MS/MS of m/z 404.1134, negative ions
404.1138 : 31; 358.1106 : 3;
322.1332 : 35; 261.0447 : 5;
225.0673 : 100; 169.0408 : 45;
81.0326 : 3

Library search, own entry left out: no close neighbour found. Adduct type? [M+HCOO]-. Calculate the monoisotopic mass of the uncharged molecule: 359.1149. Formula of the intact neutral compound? C17H18ClN5O2. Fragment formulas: 322.1332 C17H16N5O2-; 225.0673 C13H9N2O2-; 169.0408 C10H5N2O-. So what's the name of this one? 4-chloro-3-{3-hydroxy-3-[(4-methyl-4H-1,2,4-triazol-3-yl)methyl]piperidine-1-carbonyl}benzonitrile. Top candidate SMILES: Cn1cnnc1CC1(O)CCCN(C(=O)c2cc(C#N)ccc2Cl)C1. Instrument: Bruker timsTOF Pro 2. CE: stepped 20/40/60 eV. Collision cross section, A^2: 185.7.
